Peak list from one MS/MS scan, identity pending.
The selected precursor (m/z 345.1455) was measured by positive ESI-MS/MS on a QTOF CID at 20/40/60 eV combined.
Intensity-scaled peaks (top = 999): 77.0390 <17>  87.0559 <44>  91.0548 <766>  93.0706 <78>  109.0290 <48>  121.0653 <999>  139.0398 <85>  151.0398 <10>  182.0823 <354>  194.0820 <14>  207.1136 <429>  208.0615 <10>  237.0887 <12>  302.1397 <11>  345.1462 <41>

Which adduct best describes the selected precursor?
[M+H]+
Calc. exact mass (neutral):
344.1372
Precursor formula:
C18H21N2O5+
Determine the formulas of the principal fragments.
207.1136 C11H15N2O2+; 182.0823 C9H12NO3+; 139.0398 C7H7O3+; 121.0653 C8H9O+; 109.0290 C6H5O2+; 93.0706 C7H9+; 91.0548 C7H7+; 87.0559 C3H7N2O+
Propose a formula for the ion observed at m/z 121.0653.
C8H9O+
Anyone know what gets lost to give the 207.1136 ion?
C7H6O3
Informative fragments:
91.0548 = benzyl/tropylium
Predicted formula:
C18H20N2O5
double_bond_equivalents:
10
Which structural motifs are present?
methoxy; urea; benzene ring
Best-matching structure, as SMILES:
COc1ccccc1CNC(=O)NCCOc1ccc2c(c1)OCO2
